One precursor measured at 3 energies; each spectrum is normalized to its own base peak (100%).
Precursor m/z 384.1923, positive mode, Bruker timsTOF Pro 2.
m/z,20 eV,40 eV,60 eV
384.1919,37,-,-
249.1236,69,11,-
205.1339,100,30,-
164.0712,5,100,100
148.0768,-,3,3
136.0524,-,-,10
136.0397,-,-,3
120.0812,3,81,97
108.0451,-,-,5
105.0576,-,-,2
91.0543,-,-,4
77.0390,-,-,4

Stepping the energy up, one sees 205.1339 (C12H17N2O+) lose its lead to 164.0712 (C9H10NO2+).
1. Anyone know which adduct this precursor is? [M+H]+
2. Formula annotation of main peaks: 249.1236 C13H17N2O3+, 205.1339 C12H17N2O+, 164.0712 C9H10NO2+, 120.0812 C8H10N+
3. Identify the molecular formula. C21H25N3O4
4. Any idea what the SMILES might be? CCN(CC(=O)Nc1ccc2c(c1)OCCO2)CC(=O)N(C)c1ccccc1
